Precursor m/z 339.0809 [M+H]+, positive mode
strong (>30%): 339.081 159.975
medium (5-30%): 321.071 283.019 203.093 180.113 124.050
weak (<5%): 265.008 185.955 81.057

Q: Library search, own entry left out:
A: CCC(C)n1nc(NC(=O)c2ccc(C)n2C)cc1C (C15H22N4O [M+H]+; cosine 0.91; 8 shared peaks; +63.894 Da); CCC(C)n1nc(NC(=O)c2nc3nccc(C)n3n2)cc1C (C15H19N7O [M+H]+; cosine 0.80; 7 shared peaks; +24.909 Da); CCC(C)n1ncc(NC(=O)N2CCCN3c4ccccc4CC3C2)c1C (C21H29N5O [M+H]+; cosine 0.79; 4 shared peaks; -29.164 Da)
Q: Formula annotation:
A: C14H19BrN4O
Q: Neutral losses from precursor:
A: H2O (water) to 321.071
Q: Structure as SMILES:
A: CCC(C)n1nc(NC(=O)c2cc(Br)cn2C)cc1C
Q: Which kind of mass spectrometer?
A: Orbitrap ID-X
Q: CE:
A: NCE 20
